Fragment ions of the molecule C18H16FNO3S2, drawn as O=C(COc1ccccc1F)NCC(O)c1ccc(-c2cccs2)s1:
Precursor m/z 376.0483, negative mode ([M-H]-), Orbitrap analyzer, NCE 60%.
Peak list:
strong (>30%): 56.9798 111.0245 164.9829
medium (5-30%): 75.0081 116.0500 120.0447 134.0603 144.0448
